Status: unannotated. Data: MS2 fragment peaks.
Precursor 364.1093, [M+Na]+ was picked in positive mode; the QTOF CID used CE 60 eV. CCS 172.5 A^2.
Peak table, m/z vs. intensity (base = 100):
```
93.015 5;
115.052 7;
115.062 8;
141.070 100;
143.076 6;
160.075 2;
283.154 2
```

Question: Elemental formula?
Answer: C18H19N3O2S
Question: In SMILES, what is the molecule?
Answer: COc1ccc2ccccc2c1CNC(=O)N(C)Cc1nccs1
